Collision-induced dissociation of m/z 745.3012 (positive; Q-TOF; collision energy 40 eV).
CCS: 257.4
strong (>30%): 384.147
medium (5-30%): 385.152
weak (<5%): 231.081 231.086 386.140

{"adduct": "[2M+Na]+", "formula": "C17H23N5O2S", "smiles": "COCc1nc2n(n1)CCCC2NC(=O)N1CCCC1c1cccs1"}
